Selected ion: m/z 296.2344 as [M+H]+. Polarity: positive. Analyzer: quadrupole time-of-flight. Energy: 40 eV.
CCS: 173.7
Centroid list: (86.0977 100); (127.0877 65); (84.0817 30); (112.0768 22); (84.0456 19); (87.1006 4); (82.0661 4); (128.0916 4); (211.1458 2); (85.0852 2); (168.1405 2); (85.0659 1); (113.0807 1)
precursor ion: C16H30N3O2+
formula: C16H29N3O2
groups: amide, urea, piperidine
smiles: CC(C)CC(=O)N1CCC(NC(=O)N(CC)C2CC2)CC1
